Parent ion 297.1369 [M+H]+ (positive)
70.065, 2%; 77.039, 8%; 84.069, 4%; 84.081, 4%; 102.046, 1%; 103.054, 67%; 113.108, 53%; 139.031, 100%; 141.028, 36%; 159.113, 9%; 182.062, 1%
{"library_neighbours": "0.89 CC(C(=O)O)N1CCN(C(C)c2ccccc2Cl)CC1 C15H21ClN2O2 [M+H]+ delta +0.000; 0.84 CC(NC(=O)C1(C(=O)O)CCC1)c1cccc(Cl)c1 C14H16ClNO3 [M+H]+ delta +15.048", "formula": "C15H21ClN2O2", "smiles": "C(=O)(O)C(C)N1CCN(C(C)c2ccc(Cl)cc2)CC1", "instrument": "Bruker timsTOF Pro 2", "collision_energy": "40 eV", "ccs": "169.2"}
